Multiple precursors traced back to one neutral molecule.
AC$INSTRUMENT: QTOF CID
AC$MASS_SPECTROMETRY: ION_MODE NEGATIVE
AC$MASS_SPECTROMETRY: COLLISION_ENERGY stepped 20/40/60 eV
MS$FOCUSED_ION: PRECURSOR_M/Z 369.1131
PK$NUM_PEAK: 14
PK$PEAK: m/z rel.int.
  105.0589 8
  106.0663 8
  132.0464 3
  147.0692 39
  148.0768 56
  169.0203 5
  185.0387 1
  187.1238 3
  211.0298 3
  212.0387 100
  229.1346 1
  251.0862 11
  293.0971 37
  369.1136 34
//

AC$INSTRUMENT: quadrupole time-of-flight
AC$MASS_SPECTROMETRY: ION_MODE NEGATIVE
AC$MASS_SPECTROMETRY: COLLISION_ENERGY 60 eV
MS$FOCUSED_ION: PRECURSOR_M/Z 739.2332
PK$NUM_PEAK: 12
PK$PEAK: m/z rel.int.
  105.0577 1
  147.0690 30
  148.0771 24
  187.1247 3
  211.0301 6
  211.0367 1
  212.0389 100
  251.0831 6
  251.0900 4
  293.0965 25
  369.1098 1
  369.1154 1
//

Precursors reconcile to 370.1204 from 369.1131 as [M-H]-; 370.1202 from 739.2332 as [2M-H]-.
Formula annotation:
C16H22N2O6S
Identify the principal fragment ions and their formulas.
from the [2M-H]- precursor, 293.0965 C14H17N2O3S-; 212.0389 C9H10NO3S-; 148.0771 C9H10NO-
2D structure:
COCC1(C(=O)O)CCCN1S(=O)(=O)c1ccc(C)c(NC(C)=O)c1
